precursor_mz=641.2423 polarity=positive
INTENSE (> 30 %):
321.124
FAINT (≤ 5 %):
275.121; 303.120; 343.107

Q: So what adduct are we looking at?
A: [2M+H]+
Q: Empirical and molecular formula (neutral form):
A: C16H17FN2O4
Q: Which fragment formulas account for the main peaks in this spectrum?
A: 321.124 C16H18FN2O4+
Q: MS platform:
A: Bruker timsTOF Pro 2
Q: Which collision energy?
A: 20 eV
Q: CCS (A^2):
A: 239.7
